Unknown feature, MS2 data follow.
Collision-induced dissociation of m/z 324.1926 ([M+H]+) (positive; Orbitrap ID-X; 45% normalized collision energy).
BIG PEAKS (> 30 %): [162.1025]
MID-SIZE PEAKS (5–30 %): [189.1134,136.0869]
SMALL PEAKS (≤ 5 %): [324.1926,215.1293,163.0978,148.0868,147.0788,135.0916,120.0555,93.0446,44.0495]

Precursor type [M+H]+; M(neutral) = 324.1926 - 1.0073 = 323.1853 Da.
Got 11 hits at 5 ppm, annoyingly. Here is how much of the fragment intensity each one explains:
C9H25N9O2S +0.4 ppm, 1%
C9H22F5N7 -1.1 ppm, 2%
C17H21N7 -1.6 ppm, 100%
C19H24F3N -2.4 ppm, 1%
C16H25N3O4 +2.5 ppm, 87%
The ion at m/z 189.1134 discriminates the candidates: C17H21N7 gives C10H13N4+, while C16H25N3O4 offers no subformula.
Selected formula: C17H21N7 (error -1.6 ppm, RDBE 11).
Can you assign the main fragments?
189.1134 C10H13N4+, loss of C7H9N3
162.1025 C9H12N3+, loss of C8H10N4
136.0869 C7H10N3+, loss of C10H12N4
135.0916 C8H11N2+, loss of C9H11N5
Substructures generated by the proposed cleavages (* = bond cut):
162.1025 *CCN(CC*)c1ncncc1C
The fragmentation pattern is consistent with Cc1cc(N2CCN(c3ncncc3C)CC2)n2nc(C)cc2n1, formula C17H21N7.
